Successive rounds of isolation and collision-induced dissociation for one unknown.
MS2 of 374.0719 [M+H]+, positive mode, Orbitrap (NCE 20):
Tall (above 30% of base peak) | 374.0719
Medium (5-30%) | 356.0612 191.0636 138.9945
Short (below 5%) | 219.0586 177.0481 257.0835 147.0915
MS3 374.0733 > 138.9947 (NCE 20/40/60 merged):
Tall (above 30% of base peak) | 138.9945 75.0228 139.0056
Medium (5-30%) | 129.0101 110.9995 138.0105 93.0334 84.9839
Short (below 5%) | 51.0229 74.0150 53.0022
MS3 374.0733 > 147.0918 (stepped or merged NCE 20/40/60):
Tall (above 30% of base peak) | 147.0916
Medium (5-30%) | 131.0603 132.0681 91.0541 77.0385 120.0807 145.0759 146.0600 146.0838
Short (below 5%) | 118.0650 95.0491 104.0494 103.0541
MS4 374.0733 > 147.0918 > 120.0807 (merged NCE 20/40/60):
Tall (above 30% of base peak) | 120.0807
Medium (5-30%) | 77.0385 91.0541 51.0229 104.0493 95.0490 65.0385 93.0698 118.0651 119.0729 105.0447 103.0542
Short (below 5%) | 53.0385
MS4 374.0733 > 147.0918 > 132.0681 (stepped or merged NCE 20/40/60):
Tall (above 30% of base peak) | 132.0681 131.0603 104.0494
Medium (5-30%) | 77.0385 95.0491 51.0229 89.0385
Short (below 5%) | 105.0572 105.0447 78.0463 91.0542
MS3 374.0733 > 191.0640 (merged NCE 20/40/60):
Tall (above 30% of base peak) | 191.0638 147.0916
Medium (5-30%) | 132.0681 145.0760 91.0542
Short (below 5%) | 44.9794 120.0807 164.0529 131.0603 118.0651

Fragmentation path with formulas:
C18H17ClN3O2S+ -(C11H13N3OS)-> C7H4ClO+
C18H17ClN3O2S+ -(C9H6ClNO2S)-> C9H11N2+ -(CHN)-> C8H10N+
C18H17ClN3O2S+ -(C9H6ClNO2S)-> C9H11N2+ -(CH3)-> C8H8N2+
C18H17ClN3O2S+ -(C8H6ClNO2)-> C10H11N2S+
Formula	C18H16ClN3O2S
Smiles	Cc1ccc(C)c(N2C(=O)CSC2=NNC(=O)c2ccccc2Cl)c1
